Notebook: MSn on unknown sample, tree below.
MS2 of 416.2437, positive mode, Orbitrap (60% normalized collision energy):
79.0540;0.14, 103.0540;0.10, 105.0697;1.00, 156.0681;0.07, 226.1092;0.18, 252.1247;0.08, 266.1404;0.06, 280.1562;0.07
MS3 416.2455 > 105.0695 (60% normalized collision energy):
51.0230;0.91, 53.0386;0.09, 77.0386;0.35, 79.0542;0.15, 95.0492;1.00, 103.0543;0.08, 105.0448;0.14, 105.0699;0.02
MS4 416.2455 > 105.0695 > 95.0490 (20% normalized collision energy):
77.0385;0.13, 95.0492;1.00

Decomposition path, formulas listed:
C25H30N5O+ -(C17H21N5O)-> C8H9+
ADDUCT	[M+H]+
FORMULA	C25H29N5O
SMILES	COCC1CCN(c2nnc(-c3cn(C)c4ccccc34)n2CCc2ccccc2)C1
